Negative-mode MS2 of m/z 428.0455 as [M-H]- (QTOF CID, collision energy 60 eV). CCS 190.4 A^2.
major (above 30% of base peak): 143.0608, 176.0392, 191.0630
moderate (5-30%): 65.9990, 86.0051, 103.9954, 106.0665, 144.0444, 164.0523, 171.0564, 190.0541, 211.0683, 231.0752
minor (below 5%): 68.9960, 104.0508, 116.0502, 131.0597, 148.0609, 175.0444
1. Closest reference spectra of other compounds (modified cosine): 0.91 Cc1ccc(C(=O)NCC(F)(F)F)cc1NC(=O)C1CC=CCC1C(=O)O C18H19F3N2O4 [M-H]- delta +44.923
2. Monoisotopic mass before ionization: 429.0526
3. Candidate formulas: C18H15ClF3N3O2S (+0.5 ppm), C16H11F4N5O3S (+2.1 ppm), C11H20N5O7PS2 (-3.3 ppm), C20H13ClF5NO2 (-6.3 ppm), C10H9F5N9O3P (+9.7 ppm); 286 CHNOPSFCl formulas within 10 ppm
4. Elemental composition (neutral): C18H15ClF3N3O2S
5. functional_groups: amide; aniline nitrogen; benzene ring; thiophene; trifluoromethyl; aryl chloride
6. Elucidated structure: Cc1ccc(C(=O)NCC(F)(F)F)cc1NCc1cnoc1-c1ccc(Cl)s1
